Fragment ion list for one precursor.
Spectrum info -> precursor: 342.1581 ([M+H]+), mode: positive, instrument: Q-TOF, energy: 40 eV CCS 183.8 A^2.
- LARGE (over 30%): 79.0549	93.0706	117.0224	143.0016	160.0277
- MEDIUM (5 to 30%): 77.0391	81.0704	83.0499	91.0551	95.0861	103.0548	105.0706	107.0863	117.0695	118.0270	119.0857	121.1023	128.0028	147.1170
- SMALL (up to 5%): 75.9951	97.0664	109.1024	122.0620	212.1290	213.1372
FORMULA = C16H24ClN3O3
SMILES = O1CCC(C(NC(=O)c2c(Cl)cnn2C)C2(CO)CCC2)CC1
